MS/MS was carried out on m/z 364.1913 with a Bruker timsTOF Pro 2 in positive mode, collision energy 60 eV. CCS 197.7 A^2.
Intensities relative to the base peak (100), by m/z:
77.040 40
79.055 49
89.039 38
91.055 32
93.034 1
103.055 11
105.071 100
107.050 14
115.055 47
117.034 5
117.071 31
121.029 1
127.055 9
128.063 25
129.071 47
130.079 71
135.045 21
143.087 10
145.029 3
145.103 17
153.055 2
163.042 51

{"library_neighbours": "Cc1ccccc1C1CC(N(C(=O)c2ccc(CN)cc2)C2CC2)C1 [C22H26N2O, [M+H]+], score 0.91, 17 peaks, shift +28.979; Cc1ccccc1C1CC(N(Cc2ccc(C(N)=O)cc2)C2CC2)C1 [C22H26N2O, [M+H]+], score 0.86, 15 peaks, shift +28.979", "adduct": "[M+H]+", "formula": "C23H25NO3", "fragments": "130.079 C10H10+, 129.071 C10H9+, 115.055 C9H7+, 105.071 C8H9+, 79.055 C6H7+", "smiles": "O=C(O)Cc1ccc(C(=O)N(C2CC2)C2CC(c3ccccc3C)C2)cc1", "name": "2-(4-{cyclopropyl[3-(2-methylphenyl)cyclobutyl]carbamoyl}phenyl)acetic acid"}
